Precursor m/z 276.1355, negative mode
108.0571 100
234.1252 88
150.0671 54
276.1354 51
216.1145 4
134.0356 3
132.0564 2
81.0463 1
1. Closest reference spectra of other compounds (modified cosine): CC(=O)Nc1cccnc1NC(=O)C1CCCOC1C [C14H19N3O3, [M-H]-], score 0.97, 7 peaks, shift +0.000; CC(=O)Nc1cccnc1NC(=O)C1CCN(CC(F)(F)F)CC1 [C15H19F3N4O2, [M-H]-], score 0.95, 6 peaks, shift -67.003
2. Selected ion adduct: [M-H]-
3. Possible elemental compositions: C14H19N3O3 (+0.5 ppm), C12H21F2N3S (+1.3 ppm), C12H24NO4P (-5.5 ppm), C13H24ClNO3 (-6.1 ppm), C12H16FN7 (-8.5 ppm); 12 CHNOPSFCl formulas within 10 ppm
4. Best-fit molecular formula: C14H19N3O3
5. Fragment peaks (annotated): 234.1252 C12H16N3O2-; 216.1145 C12H14N3O-; 150.0671 C7H8N3O-; 134.0356 C6H4N3O-; 108.0571 C5H6N3-
6. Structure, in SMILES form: CC(=O)Nc1cccnc1NC(=O)C1CCCOCC1
7. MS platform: Bruker timsTOF Pro 2
8. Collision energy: stepped 20/40/60 eV
9. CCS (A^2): 167.5
